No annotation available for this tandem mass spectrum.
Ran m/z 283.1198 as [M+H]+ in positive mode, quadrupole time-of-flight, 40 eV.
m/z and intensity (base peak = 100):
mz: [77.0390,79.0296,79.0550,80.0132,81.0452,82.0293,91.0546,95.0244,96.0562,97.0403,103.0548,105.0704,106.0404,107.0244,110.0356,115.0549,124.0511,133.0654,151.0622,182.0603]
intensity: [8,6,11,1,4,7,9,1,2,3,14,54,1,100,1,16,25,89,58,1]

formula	C15H14N4O2
smiles	Cc1noc2ncnc(NC3c4ccccc4CC3O)c12
